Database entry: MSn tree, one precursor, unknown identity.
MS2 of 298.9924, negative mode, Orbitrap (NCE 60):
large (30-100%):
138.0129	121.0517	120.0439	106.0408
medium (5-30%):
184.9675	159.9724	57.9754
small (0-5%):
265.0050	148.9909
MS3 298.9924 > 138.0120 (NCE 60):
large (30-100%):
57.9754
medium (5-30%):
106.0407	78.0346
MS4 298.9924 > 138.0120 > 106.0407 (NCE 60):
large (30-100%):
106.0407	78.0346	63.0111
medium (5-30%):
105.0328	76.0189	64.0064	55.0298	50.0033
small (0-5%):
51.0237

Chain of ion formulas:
C11H9Cl2N4S- -(C4H4ClN3S)-> C7H5ClN-
{"adduct": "[M-H]-", "formula": "C11H10Cl2N4S", "smiles": "Cc1cc2n(n1)SC(Nc1cc(Cl)ccc1Cl)N2"}
